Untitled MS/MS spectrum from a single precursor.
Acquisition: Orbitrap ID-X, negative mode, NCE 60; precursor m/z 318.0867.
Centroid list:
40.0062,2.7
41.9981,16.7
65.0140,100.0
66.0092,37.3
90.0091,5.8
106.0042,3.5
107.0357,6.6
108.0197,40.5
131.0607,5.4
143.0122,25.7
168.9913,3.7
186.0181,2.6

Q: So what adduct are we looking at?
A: [M-H]-
Q: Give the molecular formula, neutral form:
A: C13H14ClN7O
Q: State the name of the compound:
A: Benzamil
Q: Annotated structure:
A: NC(=NCc1ccccc1)NC(=O)c1nc(Cl)c(N)nc1N
